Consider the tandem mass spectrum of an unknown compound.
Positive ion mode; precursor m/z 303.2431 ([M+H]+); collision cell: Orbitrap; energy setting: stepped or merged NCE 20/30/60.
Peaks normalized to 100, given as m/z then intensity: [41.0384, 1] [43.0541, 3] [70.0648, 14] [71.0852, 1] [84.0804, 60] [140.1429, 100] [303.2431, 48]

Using [M+H]+, the arithmetic 303.2431 - 1.0073 gives 302.2358 Da for M.
Formula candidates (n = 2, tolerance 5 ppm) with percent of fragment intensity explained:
C19H30N2O 0.0 ppm, 100%
C16H31FN2O2 -3.7 ppm, 100%
Rather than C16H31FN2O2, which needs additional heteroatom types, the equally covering C19H30N2O is selected (0.0 ppm, RDBE 6).
Subformula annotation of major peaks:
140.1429 C9H18N+, loss of C10H13NO
84.0804 C5H10N+, loss of C14H21NO
70.0648 C4H8N+, loss of C15H23NO; pyrrolinium (proline/pyrrolidine immonium)
Formula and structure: C19H30N2O; Cc1cc(C)c(NC(=O)C2CCCN2CCC(C)C)c(C)c1
